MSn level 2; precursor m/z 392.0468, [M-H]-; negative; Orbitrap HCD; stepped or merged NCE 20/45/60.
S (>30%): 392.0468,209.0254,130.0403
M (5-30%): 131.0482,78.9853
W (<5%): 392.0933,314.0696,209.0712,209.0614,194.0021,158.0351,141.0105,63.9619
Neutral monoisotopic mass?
393.0550
Formula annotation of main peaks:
131.0482 C7H5N3-; 130.0403 C7H4N3-; 78.9853 CH3O2S-
Which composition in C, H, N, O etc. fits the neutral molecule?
C17H16ClN3O4S
RDBE:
11
Which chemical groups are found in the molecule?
aniline nitrogen, sulfonamide, benzene ring, aryl chloride
Can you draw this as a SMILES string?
Cc1cc(Cl)ccc1OCc1nc(-c2ccc(NS(C)(=O)=O)cc2)no1
